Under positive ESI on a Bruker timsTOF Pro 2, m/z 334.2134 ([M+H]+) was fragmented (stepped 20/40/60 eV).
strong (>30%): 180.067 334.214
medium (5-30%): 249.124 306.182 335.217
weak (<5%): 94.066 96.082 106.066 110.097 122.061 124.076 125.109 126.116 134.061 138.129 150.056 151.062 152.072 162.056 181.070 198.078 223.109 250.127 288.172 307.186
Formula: C18H27N3O3
Smiles: O=C(c1coc(C2CCOCC2)n1)N1CCC(N2CCCCC2)C1
